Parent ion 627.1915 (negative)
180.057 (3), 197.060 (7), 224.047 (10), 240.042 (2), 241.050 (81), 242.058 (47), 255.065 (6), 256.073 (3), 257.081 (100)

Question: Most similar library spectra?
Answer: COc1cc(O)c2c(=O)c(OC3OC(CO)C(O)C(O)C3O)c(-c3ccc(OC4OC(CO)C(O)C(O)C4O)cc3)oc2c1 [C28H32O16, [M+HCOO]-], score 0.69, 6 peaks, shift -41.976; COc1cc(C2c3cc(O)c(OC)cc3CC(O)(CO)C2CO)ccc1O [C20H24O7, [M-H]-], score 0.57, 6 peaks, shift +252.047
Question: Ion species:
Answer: [M+HCOO]-
Question: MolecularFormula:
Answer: C27H34O14
Question: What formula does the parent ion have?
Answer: C28H35O16-
Question: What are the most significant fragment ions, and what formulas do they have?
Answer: 257.081 C15H13O4-; 242.058 C14H10O4-; 241.050 C14H9O4-
Question: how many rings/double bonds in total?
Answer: 11
Question: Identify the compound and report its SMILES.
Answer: COc1cc(C=Cc2cc(O)cc(OC3OC(CO)C(O)C(O)C3O)c2)ccc1OC1OC(CO)C(O)C(O)C1O
Question: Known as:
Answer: Gnetifolin K
Question: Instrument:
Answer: Orbitrap ID-X
Question: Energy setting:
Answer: NCE 60
